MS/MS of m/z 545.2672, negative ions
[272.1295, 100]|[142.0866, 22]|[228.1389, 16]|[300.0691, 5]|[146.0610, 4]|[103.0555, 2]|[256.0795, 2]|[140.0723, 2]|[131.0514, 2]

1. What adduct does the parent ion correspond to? [2M-H]-
2. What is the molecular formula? C16H19NO3
3. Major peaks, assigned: 272.1295 C16H18NO3-; 228.1389 C15H18NO-; 146.0610 C9H8NO-; 142.0866 C7H12NO2-
4. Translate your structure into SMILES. CC1CN(C(=O)C2Cc3ccccc32)CC1(C)C(=O)O
5. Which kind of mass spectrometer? Bruker timsTOF Pro 2
6. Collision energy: 20/40/60 eV combined
7. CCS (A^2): 246.5
